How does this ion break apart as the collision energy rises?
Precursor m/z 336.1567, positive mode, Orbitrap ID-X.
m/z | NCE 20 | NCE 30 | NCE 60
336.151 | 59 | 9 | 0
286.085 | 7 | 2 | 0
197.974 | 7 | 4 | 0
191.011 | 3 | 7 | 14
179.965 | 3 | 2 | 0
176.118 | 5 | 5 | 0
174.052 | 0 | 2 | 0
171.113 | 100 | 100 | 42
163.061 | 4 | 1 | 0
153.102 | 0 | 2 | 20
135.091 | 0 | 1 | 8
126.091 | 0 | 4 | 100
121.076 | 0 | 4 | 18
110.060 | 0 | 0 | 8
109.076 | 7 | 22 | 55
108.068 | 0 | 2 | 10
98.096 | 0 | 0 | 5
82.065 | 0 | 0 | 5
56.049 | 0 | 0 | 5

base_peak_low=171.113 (C8H15N2O2+); base_peak_high=126.091 (C7H12NO+)
Q: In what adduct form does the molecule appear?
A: [M+H]+
Q: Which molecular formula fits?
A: C16H21N3O5
Q: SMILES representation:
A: CC(C(=O)Nc1ccc2c(c1)OCO2)N1CCCC(O)(C(N)=O)C1
